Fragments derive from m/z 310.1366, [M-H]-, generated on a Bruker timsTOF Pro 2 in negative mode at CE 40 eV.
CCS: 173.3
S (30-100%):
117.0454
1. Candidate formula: C18H18FN3O
2. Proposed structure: Cc1ccc(F)cc1NC(=O)C(C)Cn1ncc2ccccc21
